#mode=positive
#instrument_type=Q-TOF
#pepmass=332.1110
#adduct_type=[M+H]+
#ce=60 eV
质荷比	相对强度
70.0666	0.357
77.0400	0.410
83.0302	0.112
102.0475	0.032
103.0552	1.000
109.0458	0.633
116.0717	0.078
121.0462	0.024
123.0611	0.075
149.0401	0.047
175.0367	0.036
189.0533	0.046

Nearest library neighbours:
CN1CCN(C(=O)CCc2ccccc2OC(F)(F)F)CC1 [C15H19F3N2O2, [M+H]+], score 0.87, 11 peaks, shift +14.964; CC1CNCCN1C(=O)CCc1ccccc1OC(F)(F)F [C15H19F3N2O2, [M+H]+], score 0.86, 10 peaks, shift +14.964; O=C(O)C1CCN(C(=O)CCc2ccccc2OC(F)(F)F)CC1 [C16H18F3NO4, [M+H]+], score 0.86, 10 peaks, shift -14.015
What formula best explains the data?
C15H16F3NO4
MS2 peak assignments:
149.0401 C9H6FO+, 116.0717 C5H10NO2+, 70.0666 C4H8N+
Do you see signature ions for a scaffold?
70.0666 = pyrrolinium (proline/pyrrolidine immonium)
List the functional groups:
carboxylic acid, amide, benzene ring, pyrrolidine, trifluoromethyl
What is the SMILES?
C1(C(=O)O)CCCN1C(=O)CCc1ccccc1OC(F)(F)F
